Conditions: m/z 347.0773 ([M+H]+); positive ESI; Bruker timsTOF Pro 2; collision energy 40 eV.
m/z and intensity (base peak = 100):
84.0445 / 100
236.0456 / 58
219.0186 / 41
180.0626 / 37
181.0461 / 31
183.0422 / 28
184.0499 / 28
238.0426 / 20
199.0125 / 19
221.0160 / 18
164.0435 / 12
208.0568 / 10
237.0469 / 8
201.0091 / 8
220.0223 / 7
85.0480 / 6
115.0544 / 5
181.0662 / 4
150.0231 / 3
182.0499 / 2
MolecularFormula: C15H14ClF3N2O2
2D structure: O=C1CCC(C(=O)NC2(c3cc(C(F)(F)F)ccc3Cl)CC2)N1
